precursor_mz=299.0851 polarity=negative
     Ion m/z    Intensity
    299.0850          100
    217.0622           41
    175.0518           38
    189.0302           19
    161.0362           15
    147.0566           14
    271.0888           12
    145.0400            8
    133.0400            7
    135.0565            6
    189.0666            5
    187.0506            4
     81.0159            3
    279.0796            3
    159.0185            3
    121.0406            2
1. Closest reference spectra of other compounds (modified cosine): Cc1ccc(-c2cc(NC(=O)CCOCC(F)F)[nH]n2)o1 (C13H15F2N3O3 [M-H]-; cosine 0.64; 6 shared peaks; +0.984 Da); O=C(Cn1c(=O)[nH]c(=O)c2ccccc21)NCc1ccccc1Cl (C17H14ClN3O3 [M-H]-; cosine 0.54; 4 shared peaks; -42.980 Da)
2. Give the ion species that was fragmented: [M-H]-
3. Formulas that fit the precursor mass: C13H14F2N2O4 (+0.7 ppm), C16H16N2O2S (-2.9 ppm), C7H18FN6O2PS (-3.3 ppm), C16H13FN2O3 (+4.5 ppm), C10H14FN6O2P (+8.0 ppm); 49 CHNOPSFCl formulas within 10 ppm
4. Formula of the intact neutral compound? C13H14F2N2O4
5. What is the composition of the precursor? C13H13F2N2O4-
6. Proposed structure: O=C(CCOCC(F)F)Nc1ccc2c(c1)OCC(=O)N2
7. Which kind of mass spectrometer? Bruker timsTOF Pro 2
8. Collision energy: 20/40/60 eV combined
9. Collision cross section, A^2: 169.3
